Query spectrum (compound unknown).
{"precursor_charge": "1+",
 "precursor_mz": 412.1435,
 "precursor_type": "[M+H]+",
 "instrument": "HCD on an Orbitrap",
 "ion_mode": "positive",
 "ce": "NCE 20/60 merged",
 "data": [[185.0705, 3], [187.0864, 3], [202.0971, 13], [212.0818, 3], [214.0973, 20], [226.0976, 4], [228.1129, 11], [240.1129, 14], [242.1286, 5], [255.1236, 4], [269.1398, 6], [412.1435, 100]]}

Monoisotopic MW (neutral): 411.1365. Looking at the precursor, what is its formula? C20H22N5O3S+. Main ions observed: 269.1398 C15H17N4O+; 242.1286 C14H16N3O+; 240.1129 C14H14N3O+; 228.1129 C13H14N3O+; 214.0973 C12H12N3O+. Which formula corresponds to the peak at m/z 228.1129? C13H14N3O+. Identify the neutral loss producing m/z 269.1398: C5H5NO2S. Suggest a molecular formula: C20H21N5O3S. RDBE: 13. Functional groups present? methoxy, sulfonamide, benzene ring, pyridine, piperazine. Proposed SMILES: COc1ccccc1-c1ccc(N2CCN(S(=O)(=O)c3cccnc3)CC2)nn1.
